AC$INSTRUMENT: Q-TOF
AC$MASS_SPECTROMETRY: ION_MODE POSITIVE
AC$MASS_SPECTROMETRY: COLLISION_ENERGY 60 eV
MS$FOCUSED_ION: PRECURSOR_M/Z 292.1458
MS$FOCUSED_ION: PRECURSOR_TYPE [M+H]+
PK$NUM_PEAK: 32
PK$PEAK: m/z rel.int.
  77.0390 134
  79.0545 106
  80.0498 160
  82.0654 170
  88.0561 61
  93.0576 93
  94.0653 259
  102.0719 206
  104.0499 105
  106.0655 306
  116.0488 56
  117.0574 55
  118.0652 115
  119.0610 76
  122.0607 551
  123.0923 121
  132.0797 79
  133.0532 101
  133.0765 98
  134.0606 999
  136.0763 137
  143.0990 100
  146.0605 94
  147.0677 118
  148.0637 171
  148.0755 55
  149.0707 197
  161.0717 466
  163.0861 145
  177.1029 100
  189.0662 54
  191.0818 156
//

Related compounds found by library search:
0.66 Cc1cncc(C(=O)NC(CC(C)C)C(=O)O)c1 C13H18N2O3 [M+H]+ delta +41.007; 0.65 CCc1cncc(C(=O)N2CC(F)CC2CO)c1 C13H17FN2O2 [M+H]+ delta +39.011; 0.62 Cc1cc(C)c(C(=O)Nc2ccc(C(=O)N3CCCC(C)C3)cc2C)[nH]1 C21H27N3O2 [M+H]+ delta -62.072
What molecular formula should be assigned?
C15H18FN3O2
Fragment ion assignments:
191.0818 C10H11N2O2+, 163.0861 C9H11N2O+, 149.0707 C8H9N2O+, 106.0655 C7H8N+, 102.0719 C5H9FN+, 94.0653 C6H8N+, 82.0654 C5H8N+, 80.0498 C5H6N+
Which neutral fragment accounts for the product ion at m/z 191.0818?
C5H8FN
Q: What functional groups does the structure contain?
amide; secondary amine; pyridine; pyrrolidine; furan
Any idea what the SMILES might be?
CNCC1CC(F)CN1C(=O)c1cc2nc(C)ccc2o1
